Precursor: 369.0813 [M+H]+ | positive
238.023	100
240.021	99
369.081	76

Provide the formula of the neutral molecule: C16H21BrN2O3. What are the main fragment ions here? 238.023 C11H13BrN+. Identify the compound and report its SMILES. CC(C(=O)O)N(C)C(=O)C(c1cccc(Br)c1)N1CCCC1. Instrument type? Bruker timsTOF Pro 2. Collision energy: 20 eV. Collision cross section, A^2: 177.3.
